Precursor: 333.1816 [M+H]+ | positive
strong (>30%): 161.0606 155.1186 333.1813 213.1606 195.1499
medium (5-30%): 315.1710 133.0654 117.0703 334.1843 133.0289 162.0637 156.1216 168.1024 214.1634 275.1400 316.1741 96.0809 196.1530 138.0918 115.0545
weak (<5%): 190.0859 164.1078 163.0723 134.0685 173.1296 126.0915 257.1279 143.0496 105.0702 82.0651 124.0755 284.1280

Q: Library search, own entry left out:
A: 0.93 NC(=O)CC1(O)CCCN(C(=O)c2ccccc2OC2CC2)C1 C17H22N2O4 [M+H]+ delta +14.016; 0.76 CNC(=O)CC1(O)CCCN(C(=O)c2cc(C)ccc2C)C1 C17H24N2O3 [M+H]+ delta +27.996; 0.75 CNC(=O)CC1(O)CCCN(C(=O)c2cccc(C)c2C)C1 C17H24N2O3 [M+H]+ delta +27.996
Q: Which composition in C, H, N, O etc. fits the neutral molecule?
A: C18H24N2O4
Q: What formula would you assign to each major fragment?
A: 315.1710 C18H23N2O3+, 275.1400 C15H19N2O3+, 168.1024 C9H14NO2+, 161.0606 C10H9O2+, 155.1186 C8H15N2O+, 133.0654 C9H9O+, 133.0289 C8H5O2+, 117.0703 C9H9+
Q: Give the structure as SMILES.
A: CNC(=O)CC1(O)CCCN(C(=O)c2ccccc2OC2CC2)C1
Q: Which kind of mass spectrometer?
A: Bruker timsTOF Pro 2
Q: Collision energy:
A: 20 eV
Q: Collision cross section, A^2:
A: 175.4
